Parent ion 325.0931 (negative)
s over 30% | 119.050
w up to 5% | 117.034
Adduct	[M-H]-
Formula	C15H18O8
Fragments	119.050 C8H7O-
Name	Melilotoside
Smiles	O=C(O)C=Cc1ccccc1OC1OC(CO)C(O)C(O)C1O
Instrument	Orbitrap ID-X
Collision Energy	NCE 60
